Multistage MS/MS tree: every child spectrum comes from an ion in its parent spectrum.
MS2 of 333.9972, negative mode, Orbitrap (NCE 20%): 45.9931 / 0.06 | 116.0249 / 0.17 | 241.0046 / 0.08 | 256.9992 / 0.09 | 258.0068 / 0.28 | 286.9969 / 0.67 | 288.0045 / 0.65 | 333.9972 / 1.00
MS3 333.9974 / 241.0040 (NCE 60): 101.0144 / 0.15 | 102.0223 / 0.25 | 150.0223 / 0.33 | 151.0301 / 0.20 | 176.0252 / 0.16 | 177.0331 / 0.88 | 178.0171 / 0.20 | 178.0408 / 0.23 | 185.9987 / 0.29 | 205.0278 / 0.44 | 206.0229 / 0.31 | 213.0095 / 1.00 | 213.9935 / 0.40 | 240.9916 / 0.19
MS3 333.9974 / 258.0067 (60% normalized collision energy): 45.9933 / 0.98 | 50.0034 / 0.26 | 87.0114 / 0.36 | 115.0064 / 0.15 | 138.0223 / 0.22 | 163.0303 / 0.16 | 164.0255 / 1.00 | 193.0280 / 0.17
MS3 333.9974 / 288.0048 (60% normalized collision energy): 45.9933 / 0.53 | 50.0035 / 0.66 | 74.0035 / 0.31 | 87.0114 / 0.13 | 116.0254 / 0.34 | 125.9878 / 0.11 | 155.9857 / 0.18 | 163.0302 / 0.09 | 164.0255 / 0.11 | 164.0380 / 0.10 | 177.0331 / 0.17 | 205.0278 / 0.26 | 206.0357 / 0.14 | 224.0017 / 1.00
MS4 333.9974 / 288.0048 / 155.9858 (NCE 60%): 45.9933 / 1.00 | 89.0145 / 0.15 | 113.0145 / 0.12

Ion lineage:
C12H5ClN5O5-, minus HN2O4 gives C12H4ClN3O-
C12H5ClN5O5-, minus N2O3 gives C12H5ClN3O2-
C12H5ClN5O5-, minus NO2 gives C12H5ClN4O3-, minus C6H2N3O gives C6H3ClNO2-
Which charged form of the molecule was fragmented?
[M-H]-
Molecular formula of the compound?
C12H6ClN5O5
SMILES:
O=[N+]([O-])c1cc(Nc2ccc3nonc3c2[N+](=O)[O-])ccc1Cl
Compound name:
HIF-2alpha-IN-3
